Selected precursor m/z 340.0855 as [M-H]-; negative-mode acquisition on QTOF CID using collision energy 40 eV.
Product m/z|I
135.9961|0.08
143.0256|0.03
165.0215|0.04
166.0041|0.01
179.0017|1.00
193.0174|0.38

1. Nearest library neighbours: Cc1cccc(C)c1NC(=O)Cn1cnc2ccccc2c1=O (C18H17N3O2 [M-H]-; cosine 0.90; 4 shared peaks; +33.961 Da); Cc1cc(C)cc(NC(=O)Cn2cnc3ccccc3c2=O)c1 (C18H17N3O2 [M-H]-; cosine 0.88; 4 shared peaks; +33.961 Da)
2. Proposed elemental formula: C18H16ClN3O2
3. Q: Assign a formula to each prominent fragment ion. 193.0174 C9H6ClN2O-, 179.0017 C8H4ClN2O-, 165.0215 C8H6ClN2-, 143.0256 C8H3N2O-
4. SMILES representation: Cc1ccc(C)c(NC(=O)Cn2cnc3cc(Cl)ccc3c2=O)c1
